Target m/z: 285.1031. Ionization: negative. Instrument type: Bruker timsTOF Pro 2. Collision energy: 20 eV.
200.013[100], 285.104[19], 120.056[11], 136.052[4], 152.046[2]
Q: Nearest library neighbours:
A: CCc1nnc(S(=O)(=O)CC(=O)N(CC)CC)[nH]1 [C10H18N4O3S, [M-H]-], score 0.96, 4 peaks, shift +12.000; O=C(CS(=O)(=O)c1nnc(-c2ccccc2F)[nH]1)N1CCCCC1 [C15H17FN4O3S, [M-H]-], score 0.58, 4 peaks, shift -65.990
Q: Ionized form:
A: [M-H]-
Q: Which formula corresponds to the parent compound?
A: C11H18N4O3S
Q: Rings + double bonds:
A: 5
Q: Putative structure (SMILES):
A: CCc1nnc(S(=O)(=O)CC(=O)N2CCCCC2)[nH]1
